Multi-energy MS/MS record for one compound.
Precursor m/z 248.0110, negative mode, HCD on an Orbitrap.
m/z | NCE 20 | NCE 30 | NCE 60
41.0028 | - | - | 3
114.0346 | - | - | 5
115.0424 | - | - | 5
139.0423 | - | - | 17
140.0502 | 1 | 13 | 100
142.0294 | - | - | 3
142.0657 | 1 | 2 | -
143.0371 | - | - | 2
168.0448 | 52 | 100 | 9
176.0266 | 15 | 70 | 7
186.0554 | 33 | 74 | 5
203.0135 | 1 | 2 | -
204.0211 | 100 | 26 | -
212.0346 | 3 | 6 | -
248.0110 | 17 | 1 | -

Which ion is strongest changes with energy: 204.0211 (C11H7ClNO-) at the low end, 140.0502 (C10H6N-) at the high end.
Anyone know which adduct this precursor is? [M-H]-. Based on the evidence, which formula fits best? C12H8ClNO3. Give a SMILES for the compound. Clc1cccc(-n2cc(C(=O)O)ccc2=O)c1.
